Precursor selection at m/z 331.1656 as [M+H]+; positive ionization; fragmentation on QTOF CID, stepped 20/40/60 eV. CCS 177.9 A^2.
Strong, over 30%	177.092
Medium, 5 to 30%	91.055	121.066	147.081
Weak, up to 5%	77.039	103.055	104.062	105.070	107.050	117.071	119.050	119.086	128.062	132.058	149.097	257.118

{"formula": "C18H22N2O4", "fragments": "177.092 C11H13O2+; 147.081 C10H11O+; 121.066 C8H9O+; 119.050 C8H7O+; 91.055 C7H7+", "smiles": "COc1cc2c(cc1CN(CC(N)=O)Cc1ccco1)OC(C)C2"}
